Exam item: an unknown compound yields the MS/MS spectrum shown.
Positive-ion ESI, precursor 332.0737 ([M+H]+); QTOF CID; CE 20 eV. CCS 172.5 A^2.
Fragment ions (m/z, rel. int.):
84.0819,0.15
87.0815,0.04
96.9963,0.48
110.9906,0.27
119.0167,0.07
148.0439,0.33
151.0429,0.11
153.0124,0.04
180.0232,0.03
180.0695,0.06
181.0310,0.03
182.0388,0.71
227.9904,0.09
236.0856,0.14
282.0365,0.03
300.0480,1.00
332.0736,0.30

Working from [M+H]+: M = 332.0737 - 1.0073 = 331.0664 Da.
For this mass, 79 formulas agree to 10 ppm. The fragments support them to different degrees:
C10H11F2N7O2S +0.4 ppm, 100%
C12H17N3O4S2 +1.1 ppm, 100%
C11H15FN5O2PS -1.2 ppm, 100%
C8H13F3N5O4P +2.1 ppm, 100%
C10H19FNO6PS +2.9 ppm, 99%
Result: C12H17N3O4S2 (+1.1 ppm, RDBE 6). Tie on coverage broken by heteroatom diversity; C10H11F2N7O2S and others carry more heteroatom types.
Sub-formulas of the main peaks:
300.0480 C11H14N3O3S2+, loss of methanol (CH4O)
227.9904 C7H6N3O2S2+, loss of C5H12O2
182.0388 C7H8N3OS+, loss of C5H10O3S
151.0429 C5H11O3S+, loss of C7H7N3OS
148.0439 C5H10NO2S+, loss of C7H8N2O2S
Fragment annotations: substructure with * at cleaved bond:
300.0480 *C(CC)CS(=O)(=O)NCc1noc(-c2cccs2)n1
182.0388 *NCc1noc(-c2cccs2)n1
151.0429 *S(=O)(=O)CC(CC)OC
148.0439 *CNS(=O)(=O)CC(*)CC
This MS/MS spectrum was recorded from CCC(CS(=O)(=O)NCc1noc(-c2cccs2)n1)OC, which has the formula C12H17N3O4S2.
Note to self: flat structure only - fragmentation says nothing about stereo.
